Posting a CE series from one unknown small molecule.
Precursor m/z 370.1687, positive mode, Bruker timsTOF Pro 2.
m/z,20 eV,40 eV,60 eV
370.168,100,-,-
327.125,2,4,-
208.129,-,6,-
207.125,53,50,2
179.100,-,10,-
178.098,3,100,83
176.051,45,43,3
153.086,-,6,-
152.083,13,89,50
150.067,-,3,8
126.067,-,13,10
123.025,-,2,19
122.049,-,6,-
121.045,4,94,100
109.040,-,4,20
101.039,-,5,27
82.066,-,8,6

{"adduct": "[M+H]+", "fragments": "176.051 C10H7FNO+; 109.040 C5H5N2O+", "formula": "C19H20FN5O2", "smiles": "COc1ccnc(N2CCN(Cc3ncc(-c4ccc(F)cc4)o3)CC2)n1"}
